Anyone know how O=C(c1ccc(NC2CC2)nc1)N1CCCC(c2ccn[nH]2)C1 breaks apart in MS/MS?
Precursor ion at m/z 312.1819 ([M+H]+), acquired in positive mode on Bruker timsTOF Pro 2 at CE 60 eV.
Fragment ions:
<peaks>
77.0396 | 122
78.0345 | 312
79.0549 | 126
89.0392 | 26
91.0421 | 31
92.0502 | 33
93.0453 | 77
93.0581 | 42
104.0499 | 27
106.0658 | 412
107.0609 | 37
116.0500 | 75
117.0454 | 52
118.0534 | 999
121.0401 | 52
131.0610 | 82
132.0688 | 226
133.0766 | 694
134.0605 | 191
161.0717 | 500
</peaks>
